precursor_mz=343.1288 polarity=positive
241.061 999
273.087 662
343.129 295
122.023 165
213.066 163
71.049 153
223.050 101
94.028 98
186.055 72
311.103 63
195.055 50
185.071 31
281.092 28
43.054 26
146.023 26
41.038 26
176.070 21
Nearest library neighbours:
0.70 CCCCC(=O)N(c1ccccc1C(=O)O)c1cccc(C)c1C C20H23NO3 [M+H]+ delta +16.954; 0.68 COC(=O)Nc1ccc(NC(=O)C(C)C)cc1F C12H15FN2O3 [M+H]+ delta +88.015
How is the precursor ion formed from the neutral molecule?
[M+H]+
Which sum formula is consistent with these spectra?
C18H18N2O5
Assign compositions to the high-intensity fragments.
311.103 C17H15N2O4+, 273.087 C14H13N2O4+, 241.061 C13H9N2O3+, 223.050 C13H7N2O2+, 213.066 C12H9N2O2+, 122.023 C6H4NO2+, 94.028 C5H4NO+, 71.049 C4H7O+
SMILES:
C1(Oc2cc(C(=O)Nc3ccccc3C(=O)OC)ccn2)CCOC1
Instrument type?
Orbitrap ID-X
Energy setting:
merged NCE 20/30/60
